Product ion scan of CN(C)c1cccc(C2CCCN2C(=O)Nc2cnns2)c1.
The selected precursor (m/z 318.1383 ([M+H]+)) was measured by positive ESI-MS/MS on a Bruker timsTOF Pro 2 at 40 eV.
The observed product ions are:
{"ms2": [[174.128, 100], [148.076, 97], [159.105, 89], [217.134, 37], [144.081, 32], [202.111, 27], [172.113, 25], [158.097, 25], [146.097, 23], [132.081, 16], [134.097, 16], [147.104, 12], [189.139, 12], [120.081, 11], [157.089, 11], [131.079, 11], [135.104, 11], [129.070, 10], [127.992, 9], [118.066, 9]]}
CCS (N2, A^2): 173.2
